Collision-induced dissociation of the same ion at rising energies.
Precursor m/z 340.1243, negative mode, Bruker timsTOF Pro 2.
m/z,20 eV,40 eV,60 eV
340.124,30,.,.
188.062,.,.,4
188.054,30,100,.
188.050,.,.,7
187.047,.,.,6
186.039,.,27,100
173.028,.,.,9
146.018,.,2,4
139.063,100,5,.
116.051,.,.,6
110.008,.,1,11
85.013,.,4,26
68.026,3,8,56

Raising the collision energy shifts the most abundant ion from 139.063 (C5H7N4O-) to 186.039 (C11H8NS-).
{"adduct": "[M-H]-", "fragments": "188.054 C11H10NS-; 186.039 C11H8NS-; 139.063 C5H7N4O-; 110.008 C5H4NS-; 68.026 C2H2N3-", "formula": "C17H19N5OS", "smiles": "Cc1sc(CCNC(=O)C(C)n2cncn2)nc1-c1ccccc1"}
